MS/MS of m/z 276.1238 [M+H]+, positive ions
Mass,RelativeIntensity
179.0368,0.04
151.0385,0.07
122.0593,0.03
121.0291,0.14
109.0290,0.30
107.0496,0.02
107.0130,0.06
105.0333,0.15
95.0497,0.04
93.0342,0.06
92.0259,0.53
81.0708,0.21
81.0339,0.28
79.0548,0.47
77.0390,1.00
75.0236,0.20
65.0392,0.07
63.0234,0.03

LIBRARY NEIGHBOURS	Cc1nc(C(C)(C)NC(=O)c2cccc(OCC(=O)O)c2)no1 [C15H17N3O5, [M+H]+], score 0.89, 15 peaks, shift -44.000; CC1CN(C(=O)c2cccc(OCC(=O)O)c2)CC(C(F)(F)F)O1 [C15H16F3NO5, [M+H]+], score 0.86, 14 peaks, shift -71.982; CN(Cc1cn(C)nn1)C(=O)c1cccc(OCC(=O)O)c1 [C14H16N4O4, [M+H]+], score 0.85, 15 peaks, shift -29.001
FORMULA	C15H17NO4
FRAGMENTS	121.0291 C7H5O2+, 105.0333 C7H5O+, 92.0259 C6H4O+, 81.0708 C6H9+, 81.0339 C5H5O+, 79.0548 C6H7+, 77.0390 C6H5+, 75.0236 C6H3+
SMILES	O=C(O)COc1cccc(C(=O)NCC2CC=CC2)c1
INSTRUMENT	Bruker timsTOF Pro 2
COLLISION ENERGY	60 eV
CCS	165.6
